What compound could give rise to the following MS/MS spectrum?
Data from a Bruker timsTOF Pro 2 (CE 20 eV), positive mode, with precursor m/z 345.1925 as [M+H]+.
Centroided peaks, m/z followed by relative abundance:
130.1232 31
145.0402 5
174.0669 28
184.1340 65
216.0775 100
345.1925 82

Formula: C18H24N4O3
Smiles: CCN(CC1CCOC1)C(=O)CCNC(=O)c1[nH]nc2ccccc12
